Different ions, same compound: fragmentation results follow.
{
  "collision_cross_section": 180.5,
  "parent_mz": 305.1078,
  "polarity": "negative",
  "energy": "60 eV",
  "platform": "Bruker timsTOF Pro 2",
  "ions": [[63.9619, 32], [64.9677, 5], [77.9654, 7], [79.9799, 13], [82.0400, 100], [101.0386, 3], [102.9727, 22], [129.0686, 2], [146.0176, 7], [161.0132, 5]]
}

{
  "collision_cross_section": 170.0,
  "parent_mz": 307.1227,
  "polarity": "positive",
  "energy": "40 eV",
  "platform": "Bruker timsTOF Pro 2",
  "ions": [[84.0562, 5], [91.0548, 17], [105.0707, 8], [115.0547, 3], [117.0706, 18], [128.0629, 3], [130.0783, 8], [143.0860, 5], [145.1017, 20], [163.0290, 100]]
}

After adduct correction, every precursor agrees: 306.1151 from 305.1078 as [M-H]-, 306.1154 from 307.1227 as [M+H]+.
Molecular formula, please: C14H18N4O2S
Product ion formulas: from the [M-H]- precursor, 161.0132 C3H5N4O2S-, 82.0400 C3H4N3-, 79.9799 H2NO2S-, 77.9654 NO2S-, 63.9619 O2S-
Best-matching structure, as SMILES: Cn1nncc1S(=O)(=O)NC1C(c2ccccc2)C1(C)C
